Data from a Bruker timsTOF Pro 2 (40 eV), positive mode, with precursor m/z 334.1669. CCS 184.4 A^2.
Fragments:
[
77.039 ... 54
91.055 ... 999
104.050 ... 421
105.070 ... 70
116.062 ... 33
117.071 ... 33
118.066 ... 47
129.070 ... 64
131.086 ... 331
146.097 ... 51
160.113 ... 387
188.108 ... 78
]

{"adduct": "[M+H]+", "formula": "C19H19N5O", "smiles": "c1ccccc1C1(C)CN(C(=O)Cn2nnnc2-c2ccccc2)C1", "name": "1-(3-methyl-3-phenylazetidin-1-yl)-2-(5-phenyl-1H-1,2,3,4-tetrazol-1-yl)ethan-1-one"}
